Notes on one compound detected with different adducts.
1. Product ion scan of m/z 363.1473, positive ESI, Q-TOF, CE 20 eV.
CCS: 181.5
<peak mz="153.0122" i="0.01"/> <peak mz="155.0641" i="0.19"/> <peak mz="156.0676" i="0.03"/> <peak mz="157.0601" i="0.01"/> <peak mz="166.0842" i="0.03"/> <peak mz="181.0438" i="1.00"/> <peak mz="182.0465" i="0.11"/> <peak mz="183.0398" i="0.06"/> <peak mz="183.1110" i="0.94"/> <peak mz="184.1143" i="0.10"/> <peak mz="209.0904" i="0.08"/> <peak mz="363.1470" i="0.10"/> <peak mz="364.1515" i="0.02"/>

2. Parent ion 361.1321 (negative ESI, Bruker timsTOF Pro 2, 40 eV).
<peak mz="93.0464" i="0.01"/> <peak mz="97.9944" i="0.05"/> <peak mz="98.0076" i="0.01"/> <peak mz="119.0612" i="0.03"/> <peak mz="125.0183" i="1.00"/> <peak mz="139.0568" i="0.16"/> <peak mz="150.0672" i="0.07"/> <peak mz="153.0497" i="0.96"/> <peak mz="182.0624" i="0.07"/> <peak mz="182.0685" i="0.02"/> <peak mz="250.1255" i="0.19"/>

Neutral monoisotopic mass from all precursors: 362.1400 from 363.1473 as [M+H]+; 362.1394 from 361.1321 as [M-H]-.
- Deduce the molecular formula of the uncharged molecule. C15H21F3N4OS
- Fragment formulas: from the [M+H]+ precursor, 209.0904 C8H12F3N2O+, 183.1110 C7H14F3N2+, 181.0438 C8H9N2OS+, 155.0641 C7H11N2S+
- Structure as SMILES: O=C(NCC1CCN(CC(F)(F)F)C1)Nc1nc(C2CCC2)cs1
- What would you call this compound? 1-(4-cyclobutyl-1,3-thiazol-2-yl)-3-{[1-(2,2,2-trifluoroethyl)pyrrolidin-3-yl]methyl}urea
